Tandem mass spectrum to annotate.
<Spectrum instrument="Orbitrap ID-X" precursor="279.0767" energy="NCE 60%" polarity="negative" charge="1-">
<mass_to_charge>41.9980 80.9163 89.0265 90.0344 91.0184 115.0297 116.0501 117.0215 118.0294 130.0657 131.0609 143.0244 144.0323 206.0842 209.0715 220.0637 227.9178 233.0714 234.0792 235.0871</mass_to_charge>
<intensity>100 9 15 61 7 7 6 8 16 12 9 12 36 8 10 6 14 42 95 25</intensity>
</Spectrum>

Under [M-H]-, neutral M equals 279.0767 + 1.0073 = 280.0840 Da.
5 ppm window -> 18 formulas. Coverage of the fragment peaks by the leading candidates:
C11H13ClN6O +0.1 ppm, 61%
C16H12N2O3 -2.9 ppm, 95%
C7H14FN6O3P -3.3 ppm, 94%
C8H14ClFN6O2 -3.9 ppm, 84%
Best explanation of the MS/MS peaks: C16H12N2O3 (-2.9 ppm, RDBE 12).
Reading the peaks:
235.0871 C15H11N2O-, loss of carbon dioxide (CO2)
234.0792 C15H10N2O-, loss of CHO2
233.0714 C15H9N2O-, loss of formic acid (or H2O + CO) (CH2O2)
206.0842 C14H10N2-, loss of C2HO3
144.0323 C8H4N2O-, loss of C8H7O2
143.0244 C8H3N2O-, loss of C8H8O2
131.0609 C8H7N2-, loss of C8H4O3
Substructures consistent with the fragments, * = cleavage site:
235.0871 *c1ccc(-c2nc(-c3ccc(C)cc3)no2)cc1
234.0792 *c1ccc(-c2nc(-c3ccc(C)cc3)no2)cc1
233.0714 *c1ccc(-c2nc(-c3ccc(C)cc3)no2)cc1
Identified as Cc1ccc(-c2noc(-c3ccc(C(=O)O)cc3)n2)cc1 (molecular formula C16H12N2O3).
